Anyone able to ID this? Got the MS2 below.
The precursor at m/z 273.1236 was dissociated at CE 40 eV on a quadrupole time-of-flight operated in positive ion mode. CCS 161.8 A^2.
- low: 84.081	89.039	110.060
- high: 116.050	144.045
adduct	[M+H]+
formula	C15H16N2O3
name	1-(1H-indole-5-carbonyl)-3-methylpyrrolidine-3-carboxylic acid
smiles	CC1(C(=O)O)CCN(C(=O)c2ccc3[nH]ccc3c2)C1
